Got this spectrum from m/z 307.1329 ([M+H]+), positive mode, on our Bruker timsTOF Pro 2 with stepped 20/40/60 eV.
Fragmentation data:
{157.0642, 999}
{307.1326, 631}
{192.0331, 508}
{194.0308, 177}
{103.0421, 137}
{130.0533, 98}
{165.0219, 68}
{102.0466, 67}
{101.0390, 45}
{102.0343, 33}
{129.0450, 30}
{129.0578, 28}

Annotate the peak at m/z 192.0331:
C9H7ClN3+
What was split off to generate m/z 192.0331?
C6H13NO
What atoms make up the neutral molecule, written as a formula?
C15H19ClN4O
Double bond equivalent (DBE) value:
8
Assigned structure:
CC1COCCN(Cc2ccc(Cl)cc2-n2cncn2)C1
